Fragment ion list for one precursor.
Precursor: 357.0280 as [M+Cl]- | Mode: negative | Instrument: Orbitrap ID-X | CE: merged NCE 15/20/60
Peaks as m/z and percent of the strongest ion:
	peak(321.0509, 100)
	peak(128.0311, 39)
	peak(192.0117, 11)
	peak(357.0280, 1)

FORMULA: C15H12F2N2O2S
SMILES: Fc1cc(F)cc(NC(=S)NCc2ccc3c(c2)OCO3)c1
